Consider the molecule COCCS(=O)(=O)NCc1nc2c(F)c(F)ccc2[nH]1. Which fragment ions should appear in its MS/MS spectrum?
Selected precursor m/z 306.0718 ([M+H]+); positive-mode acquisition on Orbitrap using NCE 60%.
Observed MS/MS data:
59.049 | 7% [C3H7O+]; 140.030 | 18%; 147.035 | 6% [C8H4FN2+]; 155.041 | 9% [C7H5F2N2+]; 165.046 | 5%; 167.041 | 100% [C8H5F2N2+]
